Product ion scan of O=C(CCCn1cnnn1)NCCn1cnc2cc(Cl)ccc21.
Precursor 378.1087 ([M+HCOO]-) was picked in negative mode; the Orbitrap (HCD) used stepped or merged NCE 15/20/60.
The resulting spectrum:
41.0140   26 | 61.9879   83 | 69.0201   378 | 151.0060   1000 | 304.0962   536 | 332.1026   571
